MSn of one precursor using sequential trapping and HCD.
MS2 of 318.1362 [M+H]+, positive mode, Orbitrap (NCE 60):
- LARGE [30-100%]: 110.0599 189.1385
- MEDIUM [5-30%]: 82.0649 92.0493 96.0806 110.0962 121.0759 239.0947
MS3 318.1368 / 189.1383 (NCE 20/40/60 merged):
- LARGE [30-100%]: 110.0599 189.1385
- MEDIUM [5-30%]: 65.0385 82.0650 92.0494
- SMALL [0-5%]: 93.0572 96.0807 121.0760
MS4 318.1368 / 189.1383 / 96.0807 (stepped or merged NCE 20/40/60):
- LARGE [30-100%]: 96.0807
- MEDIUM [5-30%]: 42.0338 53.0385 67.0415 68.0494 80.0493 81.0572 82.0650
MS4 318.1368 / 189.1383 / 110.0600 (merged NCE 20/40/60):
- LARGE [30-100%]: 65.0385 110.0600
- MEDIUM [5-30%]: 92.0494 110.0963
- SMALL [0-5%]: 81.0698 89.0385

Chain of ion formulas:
C17H21ClN3O+, minus C5H4ClNO gives C12H17N2+, minus C6H7N gives C6H10N+
Formula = C17H20ClN3O
Name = 3-chloro-4-({1-[(pyridin-2-yl)methyl]piperidin-4-yl}methoxy)pyridine
Smiles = Clc1cnccc1OCC1CCN(Cc2ccccn2)CC1
